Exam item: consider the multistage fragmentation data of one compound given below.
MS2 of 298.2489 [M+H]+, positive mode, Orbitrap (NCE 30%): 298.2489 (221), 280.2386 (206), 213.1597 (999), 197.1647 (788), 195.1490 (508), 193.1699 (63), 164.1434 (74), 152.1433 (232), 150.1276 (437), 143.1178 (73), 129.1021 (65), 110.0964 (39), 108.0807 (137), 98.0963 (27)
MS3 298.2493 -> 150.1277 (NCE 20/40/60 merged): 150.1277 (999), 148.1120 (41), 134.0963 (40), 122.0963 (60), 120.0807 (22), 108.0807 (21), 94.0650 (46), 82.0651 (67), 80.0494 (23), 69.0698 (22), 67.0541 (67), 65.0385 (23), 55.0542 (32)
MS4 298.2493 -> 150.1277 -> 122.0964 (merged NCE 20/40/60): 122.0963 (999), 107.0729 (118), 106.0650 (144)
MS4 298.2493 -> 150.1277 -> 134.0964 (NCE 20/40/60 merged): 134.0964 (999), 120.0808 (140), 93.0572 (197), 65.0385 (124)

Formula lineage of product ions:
C16H32N3O2+ -(C6H16N2O2)-> C10H16N+ -(C2H4)-> C8H12N+
C16H32N3O2+ -(C6H16N2O2)-> C10H16N+ -(CH4)-> C9H12N+
1. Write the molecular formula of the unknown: C16H31N3O2
2. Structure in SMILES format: CC(C)NC(=O)CN1CCC(O)(CN2CCCCC2)CC1
